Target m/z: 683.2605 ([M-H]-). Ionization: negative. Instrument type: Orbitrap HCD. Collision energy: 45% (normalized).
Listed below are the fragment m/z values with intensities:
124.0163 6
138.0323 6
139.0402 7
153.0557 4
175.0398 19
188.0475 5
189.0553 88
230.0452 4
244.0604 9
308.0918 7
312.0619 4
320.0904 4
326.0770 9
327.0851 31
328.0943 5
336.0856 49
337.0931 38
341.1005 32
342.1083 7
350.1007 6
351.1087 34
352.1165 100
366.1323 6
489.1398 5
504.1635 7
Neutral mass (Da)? 684.2683
Precursor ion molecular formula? C38H39N2O10-
Fragment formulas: 308.0918 C18H14NO4-, 189.0553 C11H9O3-, 175.0398 C10H7O3-, 139.0402 C7H7O3-, 138.0323 C7H6O3-
Looking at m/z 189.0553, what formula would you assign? C11H9O3-
m/z 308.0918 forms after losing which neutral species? C20H25NO6
What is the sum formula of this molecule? C38H40N2O10
Total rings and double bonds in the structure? 20
State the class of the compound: Aryltetralin lignans
Which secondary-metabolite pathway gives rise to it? Shikimates and Phenylpropanoids; Lignans
Which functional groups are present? amide, phenol, methoxy, benzene ring
Structure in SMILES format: COc1cc(C2c3c(cc(OC)c(O)c3OC)C=C(C(=O)NCCc3ccc(O)cc3)C2C(=O)NCCc2ccc(O)cc2)cc(OC)c1O
What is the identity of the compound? C38H40N2O10
Source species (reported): Monascus pilosus, Litsea hypophaea
